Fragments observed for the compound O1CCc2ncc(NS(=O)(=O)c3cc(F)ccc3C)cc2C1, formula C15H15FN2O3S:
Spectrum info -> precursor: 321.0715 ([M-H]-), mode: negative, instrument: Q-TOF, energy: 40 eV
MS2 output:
119.0611(0.20), 125.0402(0.06), 148.0641(0.17), 149.0719(0.72), 154.9970(0.27), 171.9996(0.05), 173.0079(0.09), 184.0557(0.04), 186.0723(0.07), 200.0880(0.04), 225.0825(0.04), 227.0990(0.44), 257.1092(0.13), 291.0606(1.00), 321.0708(0.55)
